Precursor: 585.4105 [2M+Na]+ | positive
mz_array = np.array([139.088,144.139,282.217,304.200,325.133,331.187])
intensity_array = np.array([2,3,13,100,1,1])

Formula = C15H27N3O2
Fragments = 304.200 C15H27N3NaO2+, 144.139 C8H18NO+
Groups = methoxy; primary amine; urea; piperidine
Smiles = COCCC1CCN(C(=O)NC2CC3(C2)CC3N)CC1
Instrument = Bruker timsTOF Pro 2
Collision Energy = stepped 20/40/60 eV
Ccs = 244.3
